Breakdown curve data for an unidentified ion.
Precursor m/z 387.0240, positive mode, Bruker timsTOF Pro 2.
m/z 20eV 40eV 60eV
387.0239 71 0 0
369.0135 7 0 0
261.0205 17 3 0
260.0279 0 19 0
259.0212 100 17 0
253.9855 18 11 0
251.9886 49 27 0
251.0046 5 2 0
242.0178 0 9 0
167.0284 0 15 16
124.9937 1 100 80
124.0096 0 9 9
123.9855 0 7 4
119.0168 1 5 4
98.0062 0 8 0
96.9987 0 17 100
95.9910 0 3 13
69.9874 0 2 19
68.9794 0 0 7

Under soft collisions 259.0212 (C9H11N2O3S2+) leads; under hard collisions 96.9987 (C4H3NS+) leads.
What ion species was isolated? [M+H]+
Major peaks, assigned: 259.0212 C9H11N2O3S2+, 251.9886 C11H7ClNO2S+, 96.9987 C4H3NS+, 95.9910 C4H2NS+, 69.9874 C3H2S+
What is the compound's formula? C15H15ClN2O4S2
Annotation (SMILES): c1(COc2ccc(Cl)cc2)nc(C(=O)NC2CCS(=O)(=O)C2)cs1
